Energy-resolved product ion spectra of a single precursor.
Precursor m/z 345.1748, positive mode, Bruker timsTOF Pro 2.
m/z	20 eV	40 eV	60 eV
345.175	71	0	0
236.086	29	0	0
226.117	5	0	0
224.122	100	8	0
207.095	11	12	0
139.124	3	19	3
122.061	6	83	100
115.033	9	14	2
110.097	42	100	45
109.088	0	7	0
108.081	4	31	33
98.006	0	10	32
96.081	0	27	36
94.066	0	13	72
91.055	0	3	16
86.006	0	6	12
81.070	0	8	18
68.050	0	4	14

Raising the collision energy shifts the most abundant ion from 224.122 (C11H18N3S+) to 122.061 (C7H8NO+).
{"adduct": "[M+H]+", "fragments": "236.086 C11H14N3OS+, 224.122 C11H18N3S+, 207.095 C11H15N2S+, 139.124 C8H15N2+, 122.061 C7H8NO+, 115.033 C4H7N2S+, 110.097 C7H12N+, 108.081 C7H10N+", "formula": "C18H24N4OS", "smiles": "Cc1ccc(O)c(CN(Cc2nccs2)C2CC23CCNCC3)n1"}
